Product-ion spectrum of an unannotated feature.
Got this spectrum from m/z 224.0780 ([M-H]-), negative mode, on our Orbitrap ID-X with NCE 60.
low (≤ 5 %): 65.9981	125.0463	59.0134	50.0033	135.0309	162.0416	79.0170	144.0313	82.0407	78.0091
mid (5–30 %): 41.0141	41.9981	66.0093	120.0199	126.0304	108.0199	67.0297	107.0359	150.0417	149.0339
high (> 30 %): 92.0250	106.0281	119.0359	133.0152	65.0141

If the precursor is [M-H]-, then M = 224.0780 + 1.0073 = 225.0853 Da.
5 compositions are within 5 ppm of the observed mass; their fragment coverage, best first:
C8H11N5O3 -4.1 ppm, 100%
C6H13F2N5S -3.1 ppm, 22%
C8H14ClF2N3 +3.8 ppm, 9%
C8H19NO2S2 -2.0 ppm, 5%
Flag: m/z 133.0152 has no C6H13F2N5S-derived formula; C8H11N5O3 gives C5HN4O-.
C8H11N5O3 is favoured by the fragmentation data (-4.1 ppm; RDBE 6).
Working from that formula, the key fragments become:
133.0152 C5HN4O-, loss of C3H9NO2
120.0199 C5H2N3O-, loss of C3H8N2O2
119.0359 C5H3N4-, loss of C3H7NO3
106.0281 C4H2N4-, loss of C4H8NO3
41.9981 CNO-, loss of C7H10N4O2; cyanate
Assign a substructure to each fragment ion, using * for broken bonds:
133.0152 *c1nc(=O)c2ncn(*)c2[nH]1
npclassifier: Alkaloids > Pseudoalkaloids
The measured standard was acyclovir (C8H11N5O3), SMILES Nc1nc(=O)c2ncn(COCCO)c2[nH]1.
